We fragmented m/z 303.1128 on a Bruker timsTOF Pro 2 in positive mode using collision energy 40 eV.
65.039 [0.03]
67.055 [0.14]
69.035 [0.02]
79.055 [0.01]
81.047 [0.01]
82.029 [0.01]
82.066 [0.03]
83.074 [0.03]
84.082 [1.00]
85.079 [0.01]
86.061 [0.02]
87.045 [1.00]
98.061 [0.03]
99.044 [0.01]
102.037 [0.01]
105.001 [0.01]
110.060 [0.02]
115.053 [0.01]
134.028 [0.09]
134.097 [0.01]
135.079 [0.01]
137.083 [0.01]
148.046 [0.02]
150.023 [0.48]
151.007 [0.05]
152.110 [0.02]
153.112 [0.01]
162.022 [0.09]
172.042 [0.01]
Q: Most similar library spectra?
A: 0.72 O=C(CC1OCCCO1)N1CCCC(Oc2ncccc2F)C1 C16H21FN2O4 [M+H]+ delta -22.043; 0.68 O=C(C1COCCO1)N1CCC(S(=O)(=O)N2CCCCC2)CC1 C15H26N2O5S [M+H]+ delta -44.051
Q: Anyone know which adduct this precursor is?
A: [M+H]+
Q: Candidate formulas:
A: C9H12F2N8O2 (+1.3 ppm), C11H18N4O4S (+2.1 ppm), C17H13F3N2 (+8.1 ppm); 51 CHNOPSFCl formulas within 10 ppm
Q: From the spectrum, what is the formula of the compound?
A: C11H18N4O4S
Q: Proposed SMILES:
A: O=C(O)CCCS(=O)(=O)N1CCCC(n2ccnn2)C1
Q: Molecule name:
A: 4-{[3-(1H-1,2,3-triazol-1-yl)piperidin-1-yl]sulfonyl}butanoic acid
